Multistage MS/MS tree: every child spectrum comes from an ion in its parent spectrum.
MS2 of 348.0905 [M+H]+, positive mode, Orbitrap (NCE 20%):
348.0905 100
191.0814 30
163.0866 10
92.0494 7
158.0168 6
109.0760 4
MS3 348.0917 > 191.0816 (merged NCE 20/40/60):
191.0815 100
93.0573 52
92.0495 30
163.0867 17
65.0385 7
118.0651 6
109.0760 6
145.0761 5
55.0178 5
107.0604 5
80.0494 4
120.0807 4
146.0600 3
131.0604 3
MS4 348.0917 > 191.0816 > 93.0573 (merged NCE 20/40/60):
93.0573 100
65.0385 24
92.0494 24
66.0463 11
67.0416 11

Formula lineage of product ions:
C17H16ClFN3O2+ -(C7H5ClFN)-> C10H11N2O2+ -(C4H4NO2)-> C6H7N+
What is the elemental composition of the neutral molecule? C17H15ClFN3O2. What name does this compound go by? EiM08-09420. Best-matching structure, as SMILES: O=C(NCc1cccnc1)C1CC(=O)N(c2ccc(Cl)c(F)c2)C1.
